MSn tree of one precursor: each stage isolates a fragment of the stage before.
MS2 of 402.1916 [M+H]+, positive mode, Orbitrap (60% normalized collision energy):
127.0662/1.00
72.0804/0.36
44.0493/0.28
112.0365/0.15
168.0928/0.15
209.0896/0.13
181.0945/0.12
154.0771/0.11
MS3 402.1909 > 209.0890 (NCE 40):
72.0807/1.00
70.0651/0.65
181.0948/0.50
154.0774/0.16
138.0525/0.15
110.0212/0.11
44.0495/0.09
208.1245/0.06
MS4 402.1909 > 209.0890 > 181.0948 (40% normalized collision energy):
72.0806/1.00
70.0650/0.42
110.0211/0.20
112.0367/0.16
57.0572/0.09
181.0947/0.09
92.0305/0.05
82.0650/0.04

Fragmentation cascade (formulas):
C18H24F4N5O+ -(C7H13F2N3O)-> C11H11F2N2+
Formula: C18H23F4N5O. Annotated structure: CCc1ncnc(N2CC3CN(C4CCN(CC(F)(F)F)C4=O)CC3C2)c1F.
